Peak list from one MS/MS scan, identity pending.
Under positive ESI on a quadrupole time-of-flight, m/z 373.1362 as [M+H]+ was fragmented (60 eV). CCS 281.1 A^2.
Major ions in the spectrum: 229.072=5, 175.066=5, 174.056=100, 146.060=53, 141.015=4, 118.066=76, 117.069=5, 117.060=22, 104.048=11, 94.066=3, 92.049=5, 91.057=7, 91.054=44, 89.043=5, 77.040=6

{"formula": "C20H18F2N2O3", "smiles": "O=C1CCc2cc(C(=O)N3CCOC(c4ccc(F)cc4F)C3)ccc2N1"}
